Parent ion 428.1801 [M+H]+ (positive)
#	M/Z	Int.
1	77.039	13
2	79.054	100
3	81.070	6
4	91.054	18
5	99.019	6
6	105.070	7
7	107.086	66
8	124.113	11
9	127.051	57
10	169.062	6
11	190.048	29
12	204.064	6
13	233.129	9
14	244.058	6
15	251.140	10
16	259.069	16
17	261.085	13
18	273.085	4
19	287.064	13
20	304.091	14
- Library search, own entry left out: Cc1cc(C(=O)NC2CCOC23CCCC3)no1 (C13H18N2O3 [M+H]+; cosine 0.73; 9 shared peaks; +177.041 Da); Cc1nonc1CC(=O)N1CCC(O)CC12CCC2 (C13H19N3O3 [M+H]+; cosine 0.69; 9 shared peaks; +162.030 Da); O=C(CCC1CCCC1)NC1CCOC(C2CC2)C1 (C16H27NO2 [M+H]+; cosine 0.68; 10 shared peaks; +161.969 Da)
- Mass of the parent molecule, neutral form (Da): 427.1719
- What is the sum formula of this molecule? C20H24F3N3O4
- What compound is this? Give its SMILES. O=C(NCC1CCC2(CCC2)O1)NC1CCN(c2cccc(OC(F)(F)F)c2)C1=O
- MS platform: Bruker timsTOF Pro 2
- CE: 40 eV
- CCS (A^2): 191.0
